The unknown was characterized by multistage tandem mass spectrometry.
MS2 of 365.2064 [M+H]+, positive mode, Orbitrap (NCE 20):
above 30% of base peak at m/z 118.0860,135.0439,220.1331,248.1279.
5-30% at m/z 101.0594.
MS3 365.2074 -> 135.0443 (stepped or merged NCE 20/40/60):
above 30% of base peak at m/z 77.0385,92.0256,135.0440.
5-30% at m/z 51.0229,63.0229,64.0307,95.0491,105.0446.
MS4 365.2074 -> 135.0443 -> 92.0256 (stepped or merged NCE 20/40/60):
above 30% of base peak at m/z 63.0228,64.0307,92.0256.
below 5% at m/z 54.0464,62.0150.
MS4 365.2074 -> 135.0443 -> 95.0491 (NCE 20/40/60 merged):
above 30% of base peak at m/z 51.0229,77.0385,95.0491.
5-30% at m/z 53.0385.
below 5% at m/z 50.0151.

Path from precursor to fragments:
C19H29N2O5+ -(C11H22N2O3)-> C8H7O2+ -(C2H3O)-> C6H4O+
C19H29N2O5+ -(C11H22N2O3)-> C8H7O2+ -(C2O)-> C6H7O+
- Molecular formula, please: C19H28N2O5
- Structure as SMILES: COC(=O)CCCNC(=O)C(CC(C)C)NC(=O)c1ccc(OC)cc1
